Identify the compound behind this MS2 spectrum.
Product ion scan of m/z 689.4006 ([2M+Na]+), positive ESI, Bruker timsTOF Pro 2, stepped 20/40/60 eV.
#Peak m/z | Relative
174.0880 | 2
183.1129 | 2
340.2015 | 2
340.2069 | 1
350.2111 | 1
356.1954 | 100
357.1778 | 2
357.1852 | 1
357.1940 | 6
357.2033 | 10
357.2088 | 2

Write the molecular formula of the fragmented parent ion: C36H54N6NaO6+. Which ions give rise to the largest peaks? 356.1954 C18H27N3NaO3+. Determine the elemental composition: C18H27N3O3. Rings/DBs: 7. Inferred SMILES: CC(c1ccco1)N(C(=O)NCC1CN2CCCC2CO1)C1CC1.
